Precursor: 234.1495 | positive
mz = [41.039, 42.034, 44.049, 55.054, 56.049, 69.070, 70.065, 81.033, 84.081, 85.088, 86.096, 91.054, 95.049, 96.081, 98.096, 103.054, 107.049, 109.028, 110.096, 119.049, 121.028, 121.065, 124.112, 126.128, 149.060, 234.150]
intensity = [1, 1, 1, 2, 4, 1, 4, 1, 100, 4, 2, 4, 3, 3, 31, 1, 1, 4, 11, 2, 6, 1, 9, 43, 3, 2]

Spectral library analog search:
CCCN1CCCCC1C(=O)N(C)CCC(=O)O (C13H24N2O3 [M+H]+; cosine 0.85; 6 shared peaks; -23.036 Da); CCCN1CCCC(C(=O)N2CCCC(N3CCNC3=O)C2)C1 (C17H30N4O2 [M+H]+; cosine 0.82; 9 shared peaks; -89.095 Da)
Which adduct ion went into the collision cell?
[M+H]+
State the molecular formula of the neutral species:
C14H19NO2
Main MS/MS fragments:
126.128 C8H16N+, 124.112 C8H14N+, 110.096 C7H12N+, 98.096 C6H12N+, 84.081 C5H10N+
Translate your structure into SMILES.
c1cccc2c1OCC(CN1CCCCC1)O2
Best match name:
Piperoxan
Instrument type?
Orbitrap ID-X
CE:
NCE 60%
